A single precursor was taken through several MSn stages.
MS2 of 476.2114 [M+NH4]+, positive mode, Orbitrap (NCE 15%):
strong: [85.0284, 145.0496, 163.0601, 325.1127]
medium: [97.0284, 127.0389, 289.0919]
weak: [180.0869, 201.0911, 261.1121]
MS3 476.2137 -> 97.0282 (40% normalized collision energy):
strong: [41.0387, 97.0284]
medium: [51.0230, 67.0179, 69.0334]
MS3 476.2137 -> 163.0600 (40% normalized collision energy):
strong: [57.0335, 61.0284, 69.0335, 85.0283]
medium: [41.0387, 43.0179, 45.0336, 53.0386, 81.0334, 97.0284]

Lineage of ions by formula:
C21H34NO11+ -(C16H29NO9)-> C5H5O2+
C21H34NO11+ -(C15H23NO6)-> C6H11O5+
{"formula": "C21H30O11", "class": "Carbohydrates and carbohydrate conjugates", "smiles": "C=CCc1ccc(OC2OC(COC3OC(CO)C(O)C(O)C3O)C(O)C(O)C2O)cc1"}
